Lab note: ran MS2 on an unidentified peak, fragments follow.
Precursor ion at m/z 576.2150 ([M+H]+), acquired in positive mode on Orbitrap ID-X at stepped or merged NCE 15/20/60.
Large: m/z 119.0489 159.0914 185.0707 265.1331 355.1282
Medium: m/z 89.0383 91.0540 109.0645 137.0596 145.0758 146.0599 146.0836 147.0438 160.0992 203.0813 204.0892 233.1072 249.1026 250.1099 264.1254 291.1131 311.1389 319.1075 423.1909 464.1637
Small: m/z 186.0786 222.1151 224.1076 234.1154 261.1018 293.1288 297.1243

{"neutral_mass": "575.2090", "precursor_ion": "C31H34N3O6S+", "fragments": "265.1331 C17H17N2O+, 185.0707 C11H9N2O+, 119.0489 C8H7O+", "diagnostic_ions": "91.0540 = benzyl/tropylium", "formula": "C31H33N3O6S", "rdbe": "17", "class": "Benzene and substituted derivatives / Benzenesulfonamides", "groups": "amide; methoxy; sulfonamide; carbamate; benzene ring; indole", "smiles": "COc1cc(C(=O)NS(=O)(=O)c2ccccc2C)ccc1Cc1cn(C)c2ccc(NC(=O)OC3CCCC3)cc12", "name": "zafirlukast"}
